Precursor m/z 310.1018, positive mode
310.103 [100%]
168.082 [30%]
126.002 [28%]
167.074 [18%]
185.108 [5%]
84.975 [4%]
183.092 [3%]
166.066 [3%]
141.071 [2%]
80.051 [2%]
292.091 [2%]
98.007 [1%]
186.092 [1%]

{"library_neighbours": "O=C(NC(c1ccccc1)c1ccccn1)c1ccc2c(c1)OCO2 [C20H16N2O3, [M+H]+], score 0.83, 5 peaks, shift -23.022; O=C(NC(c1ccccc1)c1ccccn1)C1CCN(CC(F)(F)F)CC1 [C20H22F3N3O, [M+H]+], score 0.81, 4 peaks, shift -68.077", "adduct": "[M+H]+", "formula": "C17H15N3OS", "fragments": "185.108 C12H13N2+, 183.092 C12H11N2+, 168.082 C12H10N+, 167.074 C12H9N+, 126.002 C5H4NOS+", "smiles": "s1cc(C(=O)NC(c2ccccc2)c2cccnc2)c(C)n1", "instrument": "Bruker timsTOF Pro 2", "collision_energy": "20/40/60 eV combined", "ccs": "180.1"}
